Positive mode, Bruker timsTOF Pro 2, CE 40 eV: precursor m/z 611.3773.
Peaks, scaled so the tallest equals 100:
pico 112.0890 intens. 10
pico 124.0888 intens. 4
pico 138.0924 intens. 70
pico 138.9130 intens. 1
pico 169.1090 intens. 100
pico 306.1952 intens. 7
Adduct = [2M+H]+
Neutral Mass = 305.1852
Formula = C15H23N5O2
Fragments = 169.1090 C7H13N4O+, 138.0924 C8H12NO+, 124.0888 C6H10N3+
Groups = amide, secondary amine, pyrazole
Smiles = CCC(NCC(=O)Nc1c(C)n[nH]c1C)c1c(C)noc1C
